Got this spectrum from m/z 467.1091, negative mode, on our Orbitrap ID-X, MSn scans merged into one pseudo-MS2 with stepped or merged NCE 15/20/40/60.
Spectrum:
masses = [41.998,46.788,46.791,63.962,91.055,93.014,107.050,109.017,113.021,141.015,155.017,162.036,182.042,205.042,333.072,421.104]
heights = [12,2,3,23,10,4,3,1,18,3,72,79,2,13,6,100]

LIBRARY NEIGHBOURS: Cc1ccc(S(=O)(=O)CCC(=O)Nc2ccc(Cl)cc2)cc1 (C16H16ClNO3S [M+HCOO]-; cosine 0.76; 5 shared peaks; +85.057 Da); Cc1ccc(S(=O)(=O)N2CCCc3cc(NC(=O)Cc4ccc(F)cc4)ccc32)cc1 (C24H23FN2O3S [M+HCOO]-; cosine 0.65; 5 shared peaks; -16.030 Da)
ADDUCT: [M+HCOO]-
CANDIDATE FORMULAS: C20H20F2N2O4S (-0.7 ppm), C14H20ClFN6O6 (-1.9 ppm), C14H26Cl2F2N4O2S (-3.0 ppm), C18H20ClFN6OS (+4.1 ppm), C14H16FN10O3P (-4.6 ppm); 128 CHNOPSFCl formulas within 5 ppm
FORMULA: C20H20F2N2O4S
DIAGNOSTIC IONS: 41.998 = cyanate
RDBE: 11
SMILES: Cc1ccc(S(=O)(=O)CCCN2C(=O)NC(C)(c3ccc(F)cc3F)C2=O)cc1
NAME: 5-(2,4-difluorophenyl)-5-methyl-3-[3-(4-methylbenzenesulfonyl)propyl]imidazolidine-2,4-dione
